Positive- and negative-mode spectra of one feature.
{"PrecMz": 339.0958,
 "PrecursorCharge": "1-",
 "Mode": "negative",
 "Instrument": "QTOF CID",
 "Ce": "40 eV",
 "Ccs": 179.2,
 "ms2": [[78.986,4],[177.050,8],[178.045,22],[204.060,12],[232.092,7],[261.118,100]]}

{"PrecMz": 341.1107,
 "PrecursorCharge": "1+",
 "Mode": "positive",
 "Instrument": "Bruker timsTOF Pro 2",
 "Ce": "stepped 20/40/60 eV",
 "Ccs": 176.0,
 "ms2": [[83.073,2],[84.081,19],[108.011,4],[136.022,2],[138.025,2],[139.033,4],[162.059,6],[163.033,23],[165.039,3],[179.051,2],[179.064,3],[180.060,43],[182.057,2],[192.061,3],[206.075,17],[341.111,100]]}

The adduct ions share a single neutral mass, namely 340.1031 from 339.0958 as [M-H]-, 340.1034 from 341.1107 as [M+H]+.
1. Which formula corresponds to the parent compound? C14H20N4O2S2
2. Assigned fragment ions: from the [M-H]- precursor, 261.118 C13H17N4S-, 232.092 C12H14N3S-, 204.060 C10H10N3S-, 178.045 C8H8N3S-, 177.050 C9H9N2S-
3. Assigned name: N-{2,5-dimethylthieno[2,3-d]pyrimidin-4-yl}-1-methanesulfonylpiperidin-4-amine
4. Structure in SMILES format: Cc1nc(NC2CCN(S(C)(=O)=O)CC2)c2c(C)csc2n1
